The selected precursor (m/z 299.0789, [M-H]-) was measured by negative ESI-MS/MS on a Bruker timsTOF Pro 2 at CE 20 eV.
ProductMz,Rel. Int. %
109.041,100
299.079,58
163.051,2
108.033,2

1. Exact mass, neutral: 300.0859
2. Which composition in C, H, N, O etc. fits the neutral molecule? C14H12N4O4
3. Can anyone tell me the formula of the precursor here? C14H11N4O4-
4. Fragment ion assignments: 109.041 C5H5N2O-
5. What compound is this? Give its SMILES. O=C(CCc1nc(-c2ccoc2)no1)Nc1cnccc1O
